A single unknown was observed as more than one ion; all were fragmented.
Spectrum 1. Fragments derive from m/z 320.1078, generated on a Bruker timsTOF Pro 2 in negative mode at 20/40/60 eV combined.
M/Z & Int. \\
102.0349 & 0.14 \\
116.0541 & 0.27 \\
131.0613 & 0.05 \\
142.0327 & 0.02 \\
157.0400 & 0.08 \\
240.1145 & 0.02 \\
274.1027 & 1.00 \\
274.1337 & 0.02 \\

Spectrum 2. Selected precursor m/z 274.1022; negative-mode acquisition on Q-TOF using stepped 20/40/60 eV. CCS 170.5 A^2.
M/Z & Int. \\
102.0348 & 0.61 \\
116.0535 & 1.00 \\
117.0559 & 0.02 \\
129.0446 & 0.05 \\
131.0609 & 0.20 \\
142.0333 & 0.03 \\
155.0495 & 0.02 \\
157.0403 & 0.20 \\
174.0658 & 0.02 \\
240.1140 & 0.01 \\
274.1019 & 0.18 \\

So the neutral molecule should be 275.1096 from 320.1078 as [M+HCOO]-; 275.1095 from 274.1022 as [M-H]-.
Neutral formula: C14H17N3OS. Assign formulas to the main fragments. from the [M+HCOO]- precursor, 274.1027 C14H16N3OS-, 157.0400 C9H5N2O-, 131.0613 C8H7N2-, 116.0541 C5H10NS-, 102.0349 C7H4N-. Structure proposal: N#Cc1cccc(CNC(=O)NC2CCCSC2)c1.
